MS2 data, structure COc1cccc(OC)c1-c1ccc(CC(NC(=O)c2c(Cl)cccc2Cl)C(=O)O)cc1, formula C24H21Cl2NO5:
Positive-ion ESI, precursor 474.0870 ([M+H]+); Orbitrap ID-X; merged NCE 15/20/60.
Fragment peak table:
172.9557 100 <C7H3Cl2O+>,
256.1337 3 <C16H18NO2+>,
428.0824 11 <C23H20Cl2NO3+>
